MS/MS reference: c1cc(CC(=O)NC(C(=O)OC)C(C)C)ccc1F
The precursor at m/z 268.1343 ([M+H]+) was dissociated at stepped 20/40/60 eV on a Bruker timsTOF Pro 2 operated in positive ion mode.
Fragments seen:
72.081[551] "C4H10N+"
83.030[128]
109.045[999] "C7H6F+"
132.102[212] "C6H14NO2+"
208.114[252] "C12H15FNO+"
